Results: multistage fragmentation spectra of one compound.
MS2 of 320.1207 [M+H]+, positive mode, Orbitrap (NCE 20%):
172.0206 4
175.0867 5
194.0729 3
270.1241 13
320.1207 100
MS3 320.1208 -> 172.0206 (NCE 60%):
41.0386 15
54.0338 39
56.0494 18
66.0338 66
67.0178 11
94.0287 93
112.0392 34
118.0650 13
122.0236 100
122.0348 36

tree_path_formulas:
C16H16F2N3O2+ -(C9H12N2)-> C7H4F2NO2+
Which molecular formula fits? C16H15F2N3O2
Candidate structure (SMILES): O=C(c1ccc(OC(F)F)nc1)N1CCCC1c1ccncc1
